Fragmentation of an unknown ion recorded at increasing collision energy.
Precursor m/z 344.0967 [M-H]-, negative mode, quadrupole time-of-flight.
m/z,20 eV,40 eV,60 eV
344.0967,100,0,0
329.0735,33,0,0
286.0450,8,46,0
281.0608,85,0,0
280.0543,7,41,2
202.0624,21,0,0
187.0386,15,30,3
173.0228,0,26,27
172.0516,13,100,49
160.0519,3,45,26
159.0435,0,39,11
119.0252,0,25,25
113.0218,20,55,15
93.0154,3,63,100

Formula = C16H13F2N5O2
Smiles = COc1ccc(NC(=O)c2ccc(F)cc2F)cc1-n1nnnc1C
